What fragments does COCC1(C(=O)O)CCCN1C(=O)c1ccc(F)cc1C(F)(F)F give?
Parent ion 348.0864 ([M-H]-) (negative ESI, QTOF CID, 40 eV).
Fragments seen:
252.0651	100
272.0707	55
202.0678	17
200.0522	11
163.0175	10
68.9962	6
162.0100	3
212.0519	3
184.0556	2
169.9980	2
270.0748	2
Collision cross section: 166.8
